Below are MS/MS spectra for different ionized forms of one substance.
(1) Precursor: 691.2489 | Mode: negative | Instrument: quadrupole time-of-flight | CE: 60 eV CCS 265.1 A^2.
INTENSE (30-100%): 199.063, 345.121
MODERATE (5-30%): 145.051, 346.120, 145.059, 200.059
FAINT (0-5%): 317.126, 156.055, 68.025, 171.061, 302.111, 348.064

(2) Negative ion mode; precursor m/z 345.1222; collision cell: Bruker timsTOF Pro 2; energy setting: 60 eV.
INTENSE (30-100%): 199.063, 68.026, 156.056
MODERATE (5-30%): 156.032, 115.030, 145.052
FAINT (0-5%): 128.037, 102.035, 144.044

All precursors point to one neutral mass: 346.1281 from 691.2489 as [2M-H]-; 346.1295 from 345.1222 as [M-H]-.
formula: C17H14N8O
fragments: from the [2M-H]- precursor, 345.121 C17H13N8O-, 199.063 C10H7N4O-, 145.051 C7H5N4-
smiles: Cc1nc(-c2cccc(NC(=O)c3ccnc(-n4cncn4)c3)c2)n[nH]1
